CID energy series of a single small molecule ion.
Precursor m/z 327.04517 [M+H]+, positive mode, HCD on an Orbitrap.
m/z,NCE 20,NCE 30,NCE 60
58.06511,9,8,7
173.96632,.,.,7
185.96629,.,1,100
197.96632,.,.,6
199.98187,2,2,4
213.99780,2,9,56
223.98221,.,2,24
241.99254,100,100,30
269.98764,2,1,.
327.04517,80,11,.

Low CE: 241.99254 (C8H9BrN3O+) most intense. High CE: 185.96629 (C5H5BrN3+) most intense.
Question: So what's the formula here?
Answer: C12H15BrN4O2
Question: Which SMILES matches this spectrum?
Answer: c1(N2CCOC(C(=O)NC3CC3)C2)ncc(Br)cn1
Question: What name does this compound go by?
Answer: 4-(5-bromopyrimidin-2-yl)-N-cyclopropylmorpholine-2-carboxamide
